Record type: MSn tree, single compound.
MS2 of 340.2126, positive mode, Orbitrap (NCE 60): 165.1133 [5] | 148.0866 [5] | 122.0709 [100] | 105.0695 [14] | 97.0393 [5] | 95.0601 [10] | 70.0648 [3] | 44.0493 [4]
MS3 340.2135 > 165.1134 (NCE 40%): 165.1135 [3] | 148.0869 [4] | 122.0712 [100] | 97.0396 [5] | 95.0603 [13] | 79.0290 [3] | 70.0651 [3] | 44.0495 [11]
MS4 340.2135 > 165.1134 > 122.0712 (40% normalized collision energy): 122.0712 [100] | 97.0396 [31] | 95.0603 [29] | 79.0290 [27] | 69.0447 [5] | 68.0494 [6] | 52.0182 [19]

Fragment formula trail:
C19H26N5O+ -(C11H13NO)-> C8H13N4+ -(C2H5N)-> C6H8N3+
Q: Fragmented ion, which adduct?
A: [M+H]+
Q: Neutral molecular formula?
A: C19H25N5O
Q: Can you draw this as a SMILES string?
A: Cc1ccccc1CC(C)NC(=O)N1CCN(c2cnccn2)CC1
